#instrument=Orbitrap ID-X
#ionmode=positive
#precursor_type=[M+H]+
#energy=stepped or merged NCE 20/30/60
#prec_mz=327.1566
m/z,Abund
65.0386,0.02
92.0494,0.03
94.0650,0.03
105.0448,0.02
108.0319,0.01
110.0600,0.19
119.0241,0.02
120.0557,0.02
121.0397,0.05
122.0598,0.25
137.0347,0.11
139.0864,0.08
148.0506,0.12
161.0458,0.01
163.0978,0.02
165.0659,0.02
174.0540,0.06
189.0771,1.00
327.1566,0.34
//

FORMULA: C16H18N6O2
SMILES: COc1ncccc1CNC(=O)Nc1cnc2c(c1)c(C)nn2C
